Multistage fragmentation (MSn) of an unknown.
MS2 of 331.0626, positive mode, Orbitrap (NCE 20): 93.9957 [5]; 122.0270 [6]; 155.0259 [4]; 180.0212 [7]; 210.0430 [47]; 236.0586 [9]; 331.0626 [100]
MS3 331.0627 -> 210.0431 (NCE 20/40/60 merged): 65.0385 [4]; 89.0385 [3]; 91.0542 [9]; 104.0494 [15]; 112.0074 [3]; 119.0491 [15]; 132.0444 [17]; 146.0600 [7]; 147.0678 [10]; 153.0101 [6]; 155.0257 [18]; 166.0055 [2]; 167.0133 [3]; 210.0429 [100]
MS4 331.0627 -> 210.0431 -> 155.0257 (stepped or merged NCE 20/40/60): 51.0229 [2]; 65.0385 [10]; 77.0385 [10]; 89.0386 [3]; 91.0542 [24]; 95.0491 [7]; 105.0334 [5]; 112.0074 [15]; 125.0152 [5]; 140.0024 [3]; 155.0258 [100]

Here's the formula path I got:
C12H16ClN4O3S+ -(C3H7NO2S)-> C9H9ClN3O+ -(CHN3)-> C8H8ClO+
Adduct	[M+H]+
Formula	C12H15ClN4O3S
Smiles	CNS(=O)(=O)CCn1cc(-c2ccc(OC)cc2Cl)nn1
Name	2-[4-(2-chloro-4-methoxyphenyl)-1H-1,2,3-triazol-1-yl]-N-methylethane-1-sulfonamide
